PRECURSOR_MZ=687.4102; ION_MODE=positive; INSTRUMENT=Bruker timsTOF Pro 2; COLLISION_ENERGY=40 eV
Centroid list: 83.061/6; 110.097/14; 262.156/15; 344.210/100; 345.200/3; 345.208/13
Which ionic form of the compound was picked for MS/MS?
[2M+H]+
Molecular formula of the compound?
C18H25N5O2
Q: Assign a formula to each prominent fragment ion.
344.210 C18H26N5O2+; 262.156 C14H20N3O2+; 110.097 C7H12N+; 83.061 C4H7N2+
Enter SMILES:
CN1CCCC(CNC(=O)c2cc(C3CC3)no2)C1c1cncn1C
